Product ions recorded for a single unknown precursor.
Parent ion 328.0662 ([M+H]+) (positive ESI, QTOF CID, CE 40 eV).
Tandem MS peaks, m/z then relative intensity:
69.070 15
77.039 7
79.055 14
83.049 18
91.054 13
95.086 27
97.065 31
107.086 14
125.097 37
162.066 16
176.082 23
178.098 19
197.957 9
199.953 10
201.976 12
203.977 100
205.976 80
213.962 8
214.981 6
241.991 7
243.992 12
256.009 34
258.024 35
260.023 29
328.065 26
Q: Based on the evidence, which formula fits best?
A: C13H18BrN3O2
Q: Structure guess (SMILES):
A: Cn1ncc(NC2C3CCOC3C2(C)C)c(Br)c1=O
